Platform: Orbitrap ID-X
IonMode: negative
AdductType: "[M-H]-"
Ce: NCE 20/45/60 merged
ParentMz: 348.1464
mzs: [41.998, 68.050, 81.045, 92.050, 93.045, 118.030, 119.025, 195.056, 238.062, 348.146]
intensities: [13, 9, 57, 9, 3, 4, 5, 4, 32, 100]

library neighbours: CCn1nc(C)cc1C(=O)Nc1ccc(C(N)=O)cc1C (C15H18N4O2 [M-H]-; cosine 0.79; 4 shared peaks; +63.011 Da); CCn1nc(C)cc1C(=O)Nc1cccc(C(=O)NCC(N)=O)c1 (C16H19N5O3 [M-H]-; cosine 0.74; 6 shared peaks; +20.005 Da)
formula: C19H19N5O2
fragments: 238.062 C13H8N3O2-, 119.025 C6H3N2O-, 92.050 C6H6N-, 81.045 C4H5N2-, 41.998 CNO-
diagnostic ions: 41.998 = cyanate
smiles: CCn1nc(C)cc1C(=O)Nc1cccc(C(=O)Nc2ccccn2)c1
